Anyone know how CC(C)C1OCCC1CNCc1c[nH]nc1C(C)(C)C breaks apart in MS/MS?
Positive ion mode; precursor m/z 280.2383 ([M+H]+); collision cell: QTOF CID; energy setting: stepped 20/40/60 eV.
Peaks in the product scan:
- tall, >30%: 137.108 [C8H13N2+] 122.084 [C7H10N2+]
- medium, 5-30%: 95.061 [C5H7N2+] 144.139 [C8H18NO+]
- short, <5%: 121.077 [C7H9N2+] 83.061 [C4H7N2+]
